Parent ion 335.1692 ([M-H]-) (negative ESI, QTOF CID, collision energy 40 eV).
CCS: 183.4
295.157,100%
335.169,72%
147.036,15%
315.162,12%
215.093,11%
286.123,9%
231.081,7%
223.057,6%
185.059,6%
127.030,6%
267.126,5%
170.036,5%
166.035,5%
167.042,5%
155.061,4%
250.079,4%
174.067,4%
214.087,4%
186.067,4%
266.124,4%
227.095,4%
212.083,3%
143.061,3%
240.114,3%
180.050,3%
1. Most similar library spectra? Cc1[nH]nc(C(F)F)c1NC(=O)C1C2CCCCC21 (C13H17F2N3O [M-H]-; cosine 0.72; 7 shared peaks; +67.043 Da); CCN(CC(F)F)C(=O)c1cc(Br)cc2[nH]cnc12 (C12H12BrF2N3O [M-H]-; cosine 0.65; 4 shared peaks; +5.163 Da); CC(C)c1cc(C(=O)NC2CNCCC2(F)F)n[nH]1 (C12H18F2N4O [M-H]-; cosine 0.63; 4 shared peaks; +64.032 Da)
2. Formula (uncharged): C17H22F2N4O
3. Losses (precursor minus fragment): FH (hydrogen fluoride) to 315.162
4. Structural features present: amide; tertiary amine; benzene ring; piperidine; imidazole
5. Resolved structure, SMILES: CCN1CCC(CNC(=O)c2cccc3[nH]c(C(F)F)nc23)CC1
